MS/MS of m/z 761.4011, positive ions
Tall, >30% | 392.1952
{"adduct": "[2M+Na]+", "formula": "C21H27N3O3", "instrument": "Bruker timsTOF Pro 2", "collision_energy": "40 eV", "ccs": "283.5"}
